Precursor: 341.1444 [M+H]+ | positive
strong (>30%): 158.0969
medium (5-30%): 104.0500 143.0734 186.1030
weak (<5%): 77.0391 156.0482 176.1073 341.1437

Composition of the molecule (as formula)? C18H20N4OS
In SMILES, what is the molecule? CC(C(=O)NC(C)(C)c1cn(-c2ccccc2)nn1)c1cccs1
Compound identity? N-[2-(1-phenyl-1H-1,2,3-triazol-4-yl)propan-2-yl]-2-(thiophen-2-yl)propanamide
Instrument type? Bruker timsTOF Pro 2
CE: 20 eV
CCS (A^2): 184.0
